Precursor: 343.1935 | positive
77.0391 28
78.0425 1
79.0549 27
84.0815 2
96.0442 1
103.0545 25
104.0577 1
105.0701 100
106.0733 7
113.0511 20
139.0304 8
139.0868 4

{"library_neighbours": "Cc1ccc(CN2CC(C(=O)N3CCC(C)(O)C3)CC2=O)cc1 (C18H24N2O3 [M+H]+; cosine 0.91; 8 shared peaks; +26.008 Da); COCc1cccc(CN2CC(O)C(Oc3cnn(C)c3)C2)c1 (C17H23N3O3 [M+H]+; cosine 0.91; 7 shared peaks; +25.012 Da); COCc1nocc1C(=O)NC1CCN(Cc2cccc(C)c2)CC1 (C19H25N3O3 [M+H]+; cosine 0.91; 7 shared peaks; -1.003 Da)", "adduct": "[M+H]+", "neutral_mass": "342.1856", "candidate_formulas": "C13H31ClN4O2S (+1.7 ppm), C19H23FN4O (+1.9 ppm), C11H22N10O3 (-4.1 ppm), C12H20F2N10 (+6.4 ppm), C13H28ClFN4O3 (+8.3 ppm); 42 CHNOPSFCl formulas within 10 ppm", "formula": "C19H23FN4O", "fragments": "105.0701 C8H9+; 103.0545 C8H7+; 77.0391 C6H5+", "smiles": "O=C(NCC1CCN(CCc2ccccc2)C1)Nc1ccncc1F", "name": "1-(3-fluoropyridin-4-yl)-3-{[1-(2-phenylethyl)pyrrolidin-3-yl]methyl}urea", "instrument": "Bruker timsTOF Pro 2", "collision_energy": "60 eV", "ccs": "179.7"}
